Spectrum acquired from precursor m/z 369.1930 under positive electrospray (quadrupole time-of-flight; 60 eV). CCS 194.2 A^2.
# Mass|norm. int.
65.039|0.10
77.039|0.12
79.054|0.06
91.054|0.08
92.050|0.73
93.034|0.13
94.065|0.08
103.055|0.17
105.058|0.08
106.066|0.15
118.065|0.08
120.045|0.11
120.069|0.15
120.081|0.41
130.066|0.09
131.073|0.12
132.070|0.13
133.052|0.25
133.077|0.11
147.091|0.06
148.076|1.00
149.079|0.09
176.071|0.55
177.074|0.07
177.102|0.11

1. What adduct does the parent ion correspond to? [M+H]+
2. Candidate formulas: C15H27F3N4OS (-0.1 ppm), C17H33FO3S2 (+0.6 ppm), C20H24N4O3 (+2.4 ppm), C10H25ClF4N8 (+8.3 ppm), C25H24N2O (-8.5 ppm); 58 CHNOPSFCl formulas within 10 ppm
3. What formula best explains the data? C20H24N4O3
4. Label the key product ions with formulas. 176.071 C10H10NO2+, 148.076 C9H10NO+, 132.070 C8H8N2+, 131.073 C9H9N+, 120.081 C8H10N+, 120.069 C7H8N2+, 106.066 C7H8N+, 92.050 C6H6N+
5. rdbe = 11
6. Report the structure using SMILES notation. CCC(=O)Nc1cccc(C(=O)NCc2cccc(N3CCOCC3)n2)c1
